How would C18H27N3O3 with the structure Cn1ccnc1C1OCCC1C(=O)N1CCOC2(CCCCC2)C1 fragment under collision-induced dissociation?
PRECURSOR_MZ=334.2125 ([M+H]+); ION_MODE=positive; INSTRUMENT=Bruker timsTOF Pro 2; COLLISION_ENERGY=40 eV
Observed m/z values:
[95.086 0.10] C7H11+
[97.029 0.04] C5H5O2+
[109.040 0.03] C5H5N2O+
[111.056 0.11] C5H7N2O+
[113.097 0.08] C7H13O+
[133.076 0.04] C8H9N2+
[135.092 0.06] C8H11N2+
[149.071 0.03] C8H9N2O+
[153.103 0.05] C8H13N2O+
[154.123 0.04] C9H16NO+
[161.071 0.05] C9H9N2O+
[179.082 1.00] C9H11N2O2+
[182.119 0.06] C10H16NO2+
[234.149 0.07] C14H20NO2+
[252.160 0.07] C14H22NO3+
[334.213 0.04] C18H28N3O3+
CCS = 180.6
